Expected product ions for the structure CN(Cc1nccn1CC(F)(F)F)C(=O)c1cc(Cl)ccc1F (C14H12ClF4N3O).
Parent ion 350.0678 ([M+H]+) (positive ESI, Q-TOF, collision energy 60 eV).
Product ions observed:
108.985(0.072) 110.021(0.041) 113.051(0.047) 128.991(0.451) 156.986(0.509) 163.048(1.000)
Ion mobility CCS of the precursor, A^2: 172.4
